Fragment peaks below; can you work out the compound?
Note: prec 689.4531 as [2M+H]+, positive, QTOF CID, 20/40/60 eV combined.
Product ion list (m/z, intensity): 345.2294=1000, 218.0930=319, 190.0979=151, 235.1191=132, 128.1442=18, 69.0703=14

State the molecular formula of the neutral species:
C19H28N4O2
2D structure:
C1CC(C(=O)NC2CCCC(C)CC2)CCN1c1oc(C)nc1C#N
